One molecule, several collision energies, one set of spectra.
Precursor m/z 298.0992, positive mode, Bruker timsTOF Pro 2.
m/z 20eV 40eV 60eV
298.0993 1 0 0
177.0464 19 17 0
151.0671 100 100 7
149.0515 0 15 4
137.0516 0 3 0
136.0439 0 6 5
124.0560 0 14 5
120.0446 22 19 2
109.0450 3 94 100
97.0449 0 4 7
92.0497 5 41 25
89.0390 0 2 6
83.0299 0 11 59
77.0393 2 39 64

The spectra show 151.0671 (C8H8FN2+) as the strongest signal at low energy, with 109.0450 (C7H6F+) taking its place at high energy.
- So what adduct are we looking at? [M+H]+
- Predicted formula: C16H12FN3O2
- Propose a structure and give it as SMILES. Cc1ccc(-c2noc(C(=O)Nc3ccccc3)n2)cc1F
